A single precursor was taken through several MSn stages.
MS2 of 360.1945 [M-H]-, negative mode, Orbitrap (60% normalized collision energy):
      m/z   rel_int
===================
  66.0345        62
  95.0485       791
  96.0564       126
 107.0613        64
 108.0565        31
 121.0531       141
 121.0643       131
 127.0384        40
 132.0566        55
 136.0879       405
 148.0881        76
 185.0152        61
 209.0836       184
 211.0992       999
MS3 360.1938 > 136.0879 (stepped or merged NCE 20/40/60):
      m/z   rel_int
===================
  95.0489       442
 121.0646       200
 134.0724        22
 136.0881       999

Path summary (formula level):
C20H22N7- -(C13H12N4)-> C7H10N3-
Question: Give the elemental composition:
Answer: C20H23N7
Question: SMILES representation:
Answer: C1CCc2nc(-c3cccnc3)nc(N3CCCC(c4n[nH]c(C)n4)C3)c21
